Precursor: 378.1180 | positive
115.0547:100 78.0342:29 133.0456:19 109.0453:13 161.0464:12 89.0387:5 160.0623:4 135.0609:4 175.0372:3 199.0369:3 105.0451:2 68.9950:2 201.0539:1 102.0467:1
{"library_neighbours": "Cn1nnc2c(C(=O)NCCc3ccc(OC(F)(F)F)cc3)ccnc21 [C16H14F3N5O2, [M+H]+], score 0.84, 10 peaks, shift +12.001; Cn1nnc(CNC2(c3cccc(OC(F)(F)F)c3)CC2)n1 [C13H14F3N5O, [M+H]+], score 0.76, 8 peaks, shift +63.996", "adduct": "[M+H]+", "candidate_formulas": "C17H14F3N5O2 (+2.0 ppm), C17H22F3NOS2 (+3.3 ppm), C20H13F2N5O (+5.1 ppm); 120 CHNOPSFCl formulas within 10 ppm", "formula": "C17H14F3N5O2", "fragments": "175.0372 C8H6F3O+; 160.0623 C7H6N5+; 115.0547 C9H7+", "smiles": "Cn1nnc2c(C(=O)NC3(c4ccc(OC(F)(F)F)cc4)CC3)ccnc21", "instrument": "Bruker timsTOF Pro 2", "collision_energy": "60 eV", "ccs": "189.5"}
